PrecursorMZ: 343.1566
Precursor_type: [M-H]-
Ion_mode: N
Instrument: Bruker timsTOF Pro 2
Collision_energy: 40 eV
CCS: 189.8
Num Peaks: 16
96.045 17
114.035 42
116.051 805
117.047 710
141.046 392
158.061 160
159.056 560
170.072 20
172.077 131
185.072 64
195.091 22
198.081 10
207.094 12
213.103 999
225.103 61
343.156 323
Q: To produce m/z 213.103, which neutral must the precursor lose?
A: C8H6N2
Q: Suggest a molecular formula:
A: C21H20N4O
Q: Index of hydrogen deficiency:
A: 14
Q: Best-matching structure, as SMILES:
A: N#Cc1ccc(N2CCC(NC(=O)c3cccc4cc[nH]c34)CC2)cc1
